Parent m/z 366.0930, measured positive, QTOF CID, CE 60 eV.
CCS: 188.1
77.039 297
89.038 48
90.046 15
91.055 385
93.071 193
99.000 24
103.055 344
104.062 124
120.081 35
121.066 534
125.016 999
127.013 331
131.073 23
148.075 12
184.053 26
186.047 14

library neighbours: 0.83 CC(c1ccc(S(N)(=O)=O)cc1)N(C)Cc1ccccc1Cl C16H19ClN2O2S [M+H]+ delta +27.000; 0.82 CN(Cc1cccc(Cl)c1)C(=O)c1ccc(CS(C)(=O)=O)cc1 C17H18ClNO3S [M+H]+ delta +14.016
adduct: [M+H]+
candidate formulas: C18H20ClNO3S (+1.3 ppm), C8H12F5N7O4 (-3.8 ppm), C13H20FN3O4S2 (-6.0 ppm), C15H24ClNO3S2 (-7.9 ppm); 124 CHNOPSFCl formulas within 10 ppm
formula: C18H20ClNO3S
fragments: 125.016 C7H6Cl+, 121.066 C8H9O+, 91.055 C7H7+
diagnostic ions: 125.016 = chlorobenzyl, 91.055 = benzyl/tropylium, 77.039 = phenyl
groups: amide; sulfone; benzene ring; aryl chloride
smiles: CC(c1ccc(S(C)(=O)=O)cc1)N(C)C(=O)Cc1ccccc1Cl
